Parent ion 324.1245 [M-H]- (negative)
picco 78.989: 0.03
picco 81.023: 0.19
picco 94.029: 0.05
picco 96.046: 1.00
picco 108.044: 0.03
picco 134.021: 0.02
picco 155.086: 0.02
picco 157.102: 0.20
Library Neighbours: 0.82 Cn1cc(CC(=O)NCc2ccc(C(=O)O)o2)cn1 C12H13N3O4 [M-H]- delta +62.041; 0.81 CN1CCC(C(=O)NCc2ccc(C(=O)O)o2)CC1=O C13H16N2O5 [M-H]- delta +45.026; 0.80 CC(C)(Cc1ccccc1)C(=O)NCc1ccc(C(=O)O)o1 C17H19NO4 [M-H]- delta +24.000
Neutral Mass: 325.1314
Candidate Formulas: C19H19NO4 (+1.1 ppm), C12H25ClN3O3P (-1.3 ppm), C12H16F5N5 (-2.5 ppm), C17H18F3NO2 (+8.7 ppm), C7H16F5N7O2 (+9.9 ppm); 46 CHNOPSFCl formulas within 10 ppm
Formula: C19H19NO4
Fragments: 157.102 C12H13-, 96.046 C5H6NO-, 94.029 C5H4NO-, 81.023 C4H3NO-
Smiles: O=C(O)c1ccc(CNC(=O)C2CC23CCCc2ccccc23)o1
Instrument: Bruker timsTOF Pro 2
Collision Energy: 60 eV
Ccs: 180.8
